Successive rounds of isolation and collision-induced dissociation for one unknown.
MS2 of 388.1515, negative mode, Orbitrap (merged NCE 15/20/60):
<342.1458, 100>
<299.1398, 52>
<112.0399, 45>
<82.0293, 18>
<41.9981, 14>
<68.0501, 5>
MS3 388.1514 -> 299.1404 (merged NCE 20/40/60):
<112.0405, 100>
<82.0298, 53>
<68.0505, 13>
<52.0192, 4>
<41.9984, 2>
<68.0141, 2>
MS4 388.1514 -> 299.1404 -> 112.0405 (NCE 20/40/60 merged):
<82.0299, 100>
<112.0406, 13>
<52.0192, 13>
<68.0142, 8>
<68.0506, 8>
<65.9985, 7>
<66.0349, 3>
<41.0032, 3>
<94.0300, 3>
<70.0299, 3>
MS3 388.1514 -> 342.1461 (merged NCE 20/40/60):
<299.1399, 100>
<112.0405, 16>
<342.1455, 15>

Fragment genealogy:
C19H22N3O6- -(CH2O2)-> C18H20N3O4-
{"adduct": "[M+HCOO]-", "formula": "C18H21N3O4", "smiles": "O=C(NCc1cn(CCO)c(=O)[nH]c1=O)c1ccc2c(c1)CCCC2"}
